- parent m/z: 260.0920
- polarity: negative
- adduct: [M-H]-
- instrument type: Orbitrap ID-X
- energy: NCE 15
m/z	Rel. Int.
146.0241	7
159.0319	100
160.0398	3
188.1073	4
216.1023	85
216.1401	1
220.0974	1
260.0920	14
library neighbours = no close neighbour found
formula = C14H15NO4
fragments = 216.1023 C13H14NO2-; 188.1073 C12H14NO-; 159.0319 C9H5NO2-; 146.0241 C8H4NO2-
neutral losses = CO2 (carbon dioxide) to 216.1023
smiles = CCCCC(C(=O)O)N1C(=O)c2ccccc2C1=O
